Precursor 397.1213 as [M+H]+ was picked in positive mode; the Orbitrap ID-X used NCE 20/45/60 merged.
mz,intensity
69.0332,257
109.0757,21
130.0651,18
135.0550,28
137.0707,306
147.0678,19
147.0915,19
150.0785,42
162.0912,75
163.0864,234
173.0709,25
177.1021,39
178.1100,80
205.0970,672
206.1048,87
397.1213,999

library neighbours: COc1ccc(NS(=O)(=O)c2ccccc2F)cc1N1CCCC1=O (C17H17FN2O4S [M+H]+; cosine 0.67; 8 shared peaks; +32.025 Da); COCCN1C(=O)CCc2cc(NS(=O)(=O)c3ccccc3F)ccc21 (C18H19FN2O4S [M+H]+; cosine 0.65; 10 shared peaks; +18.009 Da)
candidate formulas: C9H20F4N8OS2 (+0.7 ppm), C21H20N2O4S (-0.9 ppm), C15H22ClF5O4 (+3.4 ppm); 91 CHNOPSFCl formulas within 5 ppm
formula: C21H20N2O4S
groups: lactam, methoxy, aniline nitrogen, sulfonamide, benzene ring
smiles: COc1cc(NS(=O)(=O)c2ccc3ccccc3c2)ccc1N1CCCC1=O
